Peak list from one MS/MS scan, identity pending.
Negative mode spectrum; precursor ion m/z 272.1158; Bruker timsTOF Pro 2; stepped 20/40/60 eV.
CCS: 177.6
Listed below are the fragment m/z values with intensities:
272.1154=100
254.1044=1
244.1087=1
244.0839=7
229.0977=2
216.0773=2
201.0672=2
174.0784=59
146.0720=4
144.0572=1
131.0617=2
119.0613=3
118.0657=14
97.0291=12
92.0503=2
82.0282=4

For [M-H]- the neutral molecule weighs 272.1158 + 1.0073 = 273.1231.
Within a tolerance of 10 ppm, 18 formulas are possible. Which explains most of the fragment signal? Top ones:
C13H15N5O2 +1.8 ppm, 100%
C10H16FN5O3 -2.3 ppm, 48%
C8H16ClN9 +5.0 ppm, 35%
In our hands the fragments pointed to C13H15N5O2: +1.8 ppm, RDBE 9.
Peak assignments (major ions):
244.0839 C11H10N5O2-, loss of ethylene (C2H4)
174.0784 C8H8N5-, loss of C5H6O2
118.0657 C8H8N-, loss of C5H6N4O2
97.0291 C5H5O2-, loss of C8H9N5
82.0282 C4H4NO-, loss of C9H10N4O
Verdict: 1-hydroxy-N-{4-[(1H-1,2,3,4-tetrazol-5-yl)methyl]phenyl}cyclobutane-1-carboxamide, formula C13H15N5O2, SMILES O=C(Nc1ccc(Cc2nnn[nH]2)cc1)C1(O)CCC1.
